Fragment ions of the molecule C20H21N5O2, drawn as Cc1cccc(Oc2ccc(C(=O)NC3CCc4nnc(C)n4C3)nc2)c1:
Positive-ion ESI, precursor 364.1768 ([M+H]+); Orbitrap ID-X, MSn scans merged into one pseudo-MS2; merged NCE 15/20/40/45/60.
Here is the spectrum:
strong (>30%): 364.1763 202.0862 129.0698 136.0868
medium (5-30%): 184.0757 156.0807 68.0494 230.0813 96.0442 346.1657 128.0620 95.0603
weak (<5%): 169.0522 69.0446 91.0542 110.0712 134.0711 95.0365 179.0927
